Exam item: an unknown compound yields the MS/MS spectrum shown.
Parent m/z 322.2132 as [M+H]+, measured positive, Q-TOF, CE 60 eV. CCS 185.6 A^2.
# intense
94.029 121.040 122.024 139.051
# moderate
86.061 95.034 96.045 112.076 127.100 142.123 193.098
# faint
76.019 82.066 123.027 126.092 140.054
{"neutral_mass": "321.2052", "precursor_ion": "C17H28N3O3+", "fragments": "139.051 C6H7N2O2+, 122.024 C6H4NO2+, 94.029 C5H4NO+", "formula": "C17H27N3O3", "rdbe": "6", "groups": "amide; tertiary amine; pyridine; morpholine", "smiles": "CC(C)Oc1cncc(C(=O)NC(C)(C)CN2CCOCC2)c1"}
